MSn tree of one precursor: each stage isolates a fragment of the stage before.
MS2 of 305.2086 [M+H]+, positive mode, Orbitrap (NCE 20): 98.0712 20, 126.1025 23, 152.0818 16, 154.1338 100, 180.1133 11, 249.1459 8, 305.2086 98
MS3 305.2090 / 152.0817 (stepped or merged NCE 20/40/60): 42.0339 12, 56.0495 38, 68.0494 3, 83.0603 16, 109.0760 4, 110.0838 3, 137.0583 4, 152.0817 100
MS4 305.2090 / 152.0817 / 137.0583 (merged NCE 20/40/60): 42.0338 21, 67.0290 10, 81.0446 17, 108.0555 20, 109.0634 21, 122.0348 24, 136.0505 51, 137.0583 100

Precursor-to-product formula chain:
C15H25N6O+, minus C8H15N3 gives C7H10N3O+, minus CH3 gives C6H7N3O+
Formula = C15H24N6O
Smiles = CCC(C)n1nc(NC(=O)Nc2c(C)nn(C)c2C)cc1C
